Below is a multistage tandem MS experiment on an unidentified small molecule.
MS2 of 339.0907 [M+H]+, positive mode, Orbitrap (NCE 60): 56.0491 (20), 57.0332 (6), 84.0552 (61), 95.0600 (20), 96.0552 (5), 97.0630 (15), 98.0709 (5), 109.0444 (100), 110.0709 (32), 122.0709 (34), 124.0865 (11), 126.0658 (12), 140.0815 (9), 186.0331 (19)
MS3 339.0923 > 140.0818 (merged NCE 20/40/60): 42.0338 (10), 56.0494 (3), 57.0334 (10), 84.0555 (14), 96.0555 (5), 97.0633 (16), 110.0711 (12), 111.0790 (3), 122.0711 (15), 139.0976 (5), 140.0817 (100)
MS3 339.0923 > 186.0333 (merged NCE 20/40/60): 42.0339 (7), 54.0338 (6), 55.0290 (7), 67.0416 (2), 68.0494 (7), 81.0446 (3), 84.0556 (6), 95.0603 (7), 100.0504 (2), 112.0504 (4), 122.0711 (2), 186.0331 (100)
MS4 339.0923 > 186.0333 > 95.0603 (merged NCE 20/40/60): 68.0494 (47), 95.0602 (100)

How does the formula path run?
C14H16FN4O3S+ -(C8H8FNO)-> C6H8N3O2S+
Question: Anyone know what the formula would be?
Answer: C14H15FN4O3S
Question: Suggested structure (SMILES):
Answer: Cn1cnnc1S(=O)(=O)C1CN(C(=O)Cc2ccc(F)cc2)C1
